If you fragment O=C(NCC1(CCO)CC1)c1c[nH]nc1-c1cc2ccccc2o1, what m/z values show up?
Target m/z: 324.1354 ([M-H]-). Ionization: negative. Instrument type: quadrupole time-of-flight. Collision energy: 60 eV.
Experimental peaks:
101.040:61[C8H5-] 117.035:11[C8H5O-] 129.035:65 142.030:11 154.042:33 155.050:24 183.057:100[C11H7N2O-] 208.051:16[C12H6N3O-]
Collision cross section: 191.9
